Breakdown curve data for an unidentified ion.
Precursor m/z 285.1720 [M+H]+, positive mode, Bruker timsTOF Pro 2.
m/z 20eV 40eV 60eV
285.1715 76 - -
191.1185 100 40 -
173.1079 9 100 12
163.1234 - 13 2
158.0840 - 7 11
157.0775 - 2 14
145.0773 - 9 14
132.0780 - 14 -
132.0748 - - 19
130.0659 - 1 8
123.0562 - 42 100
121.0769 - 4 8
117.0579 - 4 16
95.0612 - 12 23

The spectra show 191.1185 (C11H15N2O+) as the strongest signal at low energy, with 123.0562 (C6H7N2O+) taking its place at high energy.
Molecular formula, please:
C16H20N4O
Proper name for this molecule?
3-cyclohexyl-1-methyl-N-(pyridin-4-yl)-1H-pyrazole-4-carboxamide
SMILES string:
Cn1cc(C(=O)Nc2ccncc2)c(C2CCCCC2)n1
